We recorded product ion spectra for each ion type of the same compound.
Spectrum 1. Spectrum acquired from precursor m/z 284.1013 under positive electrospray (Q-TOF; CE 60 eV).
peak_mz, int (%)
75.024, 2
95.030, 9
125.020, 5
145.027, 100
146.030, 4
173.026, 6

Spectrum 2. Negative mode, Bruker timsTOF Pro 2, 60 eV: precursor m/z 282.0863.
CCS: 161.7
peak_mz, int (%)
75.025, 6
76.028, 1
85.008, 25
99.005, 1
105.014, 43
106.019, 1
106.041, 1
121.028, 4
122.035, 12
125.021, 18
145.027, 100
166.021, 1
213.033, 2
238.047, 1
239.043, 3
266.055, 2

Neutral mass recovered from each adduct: 283.0940 from 284.1013 as [M+H]+; 283.0936 from 282.0863 as [M-H]-.
Anyone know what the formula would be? C13H12F3N3O. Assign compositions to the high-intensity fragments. from the [M-H]- precursor, 145.027 C7H4F3-; 125.021 C7H3F2-; 122.035 C5H4N3O-; 105.014 C7H2F-; 85.008 C7H-. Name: N-(1,3-dimethyl-1H-pyrazol-5-yl)-3-(trifluoromethyl)benzamide. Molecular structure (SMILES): Cc1cc(NC(=O)c2cccc(C(F)(F)F)c2)n(C)n1.
